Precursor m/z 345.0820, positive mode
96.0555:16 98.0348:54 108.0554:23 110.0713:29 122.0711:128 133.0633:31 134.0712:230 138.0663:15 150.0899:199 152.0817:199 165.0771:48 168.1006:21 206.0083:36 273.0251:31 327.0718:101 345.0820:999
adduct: [M+H]+
formula: C13H14F2N4O3S
groups: sulfonamide; benzene ring; aryl fluoride
smiles: c1cc(F)cc(F)c1S(=O)(=O)NCC1CCC(c2ncn[nH]2)O1
name: 2,4-difluoro-N-{[(2R,5S)-5-(1H-1,2,4-triazol-5-yl)oxolan-2-yl]methyl}benzene-1-sulfonamide
instrument: Orbitrap ID-X
collision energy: NCE 20%
